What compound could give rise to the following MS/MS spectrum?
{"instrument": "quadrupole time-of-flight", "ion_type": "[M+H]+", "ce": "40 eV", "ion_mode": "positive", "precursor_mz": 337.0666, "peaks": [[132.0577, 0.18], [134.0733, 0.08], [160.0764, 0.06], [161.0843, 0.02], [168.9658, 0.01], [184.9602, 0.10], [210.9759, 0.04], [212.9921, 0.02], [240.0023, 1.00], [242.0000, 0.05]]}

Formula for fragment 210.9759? C9H8BrO+. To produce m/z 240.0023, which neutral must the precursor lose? C4H7N3. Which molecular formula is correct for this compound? C14H17BrN4O. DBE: 8. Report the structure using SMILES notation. C1COc2ccc(Br)cc2CN1Cc1ncnn1CC. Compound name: 7-bromo-4-[(1-ethyl-1H-1,2,4-triazol-5-yl)methyl]-2,3,4,5-tetrahydro-1,4-benzoxazepine.
